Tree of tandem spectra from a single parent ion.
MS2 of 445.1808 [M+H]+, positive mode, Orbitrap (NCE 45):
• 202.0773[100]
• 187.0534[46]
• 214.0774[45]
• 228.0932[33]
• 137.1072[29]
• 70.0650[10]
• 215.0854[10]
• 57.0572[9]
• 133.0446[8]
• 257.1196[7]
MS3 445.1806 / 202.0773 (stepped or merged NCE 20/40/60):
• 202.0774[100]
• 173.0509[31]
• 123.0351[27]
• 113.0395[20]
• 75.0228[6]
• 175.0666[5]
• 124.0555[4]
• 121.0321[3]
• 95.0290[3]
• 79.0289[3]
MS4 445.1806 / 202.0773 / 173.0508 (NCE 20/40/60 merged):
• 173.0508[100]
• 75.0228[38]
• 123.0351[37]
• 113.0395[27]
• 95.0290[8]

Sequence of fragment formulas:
C21H26FN6O2S+, minus C10H17N3O2S gives C11H9FN3+, minus CH3N gives C10H6FN2+
Formula: C21H25FN6O2S
Smiles: CCn1nc(C)c(S(=O)(=O)N(C)C2CN(c3ccc(-c4ccc(F)cc4)nn3)C2)c1C
